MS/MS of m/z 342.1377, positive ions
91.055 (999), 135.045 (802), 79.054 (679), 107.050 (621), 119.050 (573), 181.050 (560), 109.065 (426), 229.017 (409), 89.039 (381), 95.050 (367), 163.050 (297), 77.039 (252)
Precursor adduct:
[M+H]+
Give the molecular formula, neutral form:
C16H23NO5S
Proposed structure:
O=S(=O)(c1cc(CC(=O)O)ccc1OC)N1CCCC1C(C)C
MS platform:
Bruker timsTOF Pro 2
CE:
40 eV
CCS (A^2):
173.4
